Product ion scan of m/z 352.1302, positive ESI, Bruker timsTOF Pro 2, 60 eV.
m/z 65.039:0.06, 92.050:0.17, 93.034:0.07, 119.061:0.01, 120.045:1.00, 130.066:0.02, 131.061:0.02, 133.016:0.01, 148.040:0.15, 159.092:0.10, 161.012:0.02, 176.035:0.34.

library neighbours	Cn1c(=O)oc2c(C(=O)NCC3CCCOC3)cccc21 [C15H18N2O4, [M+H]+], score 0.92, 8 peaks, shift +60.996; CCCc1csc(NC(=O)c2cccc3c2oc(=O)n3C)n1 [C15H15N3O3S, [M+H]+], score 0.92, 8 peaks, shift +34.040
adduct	[M+H]+
neutral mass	351.1219
candidate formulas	C19H17N3O4 (+2.9 ppm), C15H21F3NO3P (+5.2 ppm), C10H20F3N3O7 (-6.9 ppm), C16H18F5NO2 (-8.1 ppm); 77 CHNOPSFCl formulas within 10 ppm
formula	C19H17N3O4
smiles	Cn1c(=O)oc2c(C(=O)Nc3ccccc3N3CCCC3=O)cccc21
